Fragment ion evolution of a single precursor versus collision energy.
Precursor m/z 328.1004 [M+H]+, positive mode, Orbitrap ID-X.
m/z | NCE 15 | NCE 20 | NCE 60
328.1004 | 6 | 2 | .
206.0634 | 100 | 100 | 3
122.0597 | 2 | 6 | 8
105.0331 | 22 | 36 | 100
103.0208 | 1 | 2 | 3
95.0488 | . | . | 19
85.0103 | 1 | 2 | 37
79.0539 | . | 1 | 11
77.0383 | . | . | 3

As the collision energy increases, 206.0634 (C11H12NOS+) gives way to 105.0331 (C7H5O+) as the dominant ion.
{"fragments": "206.0634 C11H12NOS+, 105.0331 C7H5O+, 95.0488 C6H7O+, 85.0103 C4H5S+, 79.0539 C6H7+", "formula": "C18H17NO3S", "class": "Benzenoids / Benzene and substituted derivatives", "smiles": "O=C(NC1CSCC1OC(=O)c1ccccc1)c1ccccc1"}
